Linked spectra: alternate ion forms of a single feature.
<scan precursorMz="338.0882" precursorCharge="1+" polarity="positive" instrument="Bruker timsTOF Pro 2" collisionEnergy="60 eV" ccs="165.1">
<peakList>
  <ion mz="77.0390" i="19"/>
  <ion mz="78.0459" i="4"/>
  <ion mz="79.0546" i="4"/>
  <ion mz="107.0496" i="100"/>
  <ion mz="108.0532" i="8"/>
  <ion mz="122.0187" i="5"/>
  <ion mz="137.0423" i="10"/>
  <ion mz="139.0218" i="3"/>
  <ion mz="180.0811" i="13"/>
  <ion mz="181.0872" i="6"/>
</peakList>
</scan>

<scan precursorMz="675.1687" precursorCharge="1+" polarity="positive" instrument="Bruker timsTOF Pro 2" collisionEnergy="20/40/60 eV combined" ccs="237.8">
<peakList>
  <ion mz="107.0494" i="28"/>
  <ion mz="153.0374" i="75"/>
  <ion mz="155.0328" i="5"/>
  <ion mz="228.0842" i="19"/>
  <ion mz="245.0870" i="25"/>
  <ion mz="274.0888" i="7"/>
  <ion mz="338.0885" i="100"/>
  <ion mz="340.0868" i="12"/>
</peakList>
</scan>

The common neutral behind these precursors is 337.0809 from 338.0882 as [M+H]+, 337.0807 from 675.1687 as [2M+H]+.
formula: C16H19NO3S2
fragments: from the [M+H]+ precursor, 180.0811 C13H10N+, 137.0423 C8H9S+, 122.0187 C7H6S+, 79.0546 C6H7+, 77.0390 C6H5+
name: 2-(ethanesulfonyl)-N-[(4-methanesulfinylphenyl)methyl]aniline
smiles: C(C)S(=O)(=O)c1ccccc1NCc1ccc(S(C)=O)cc1
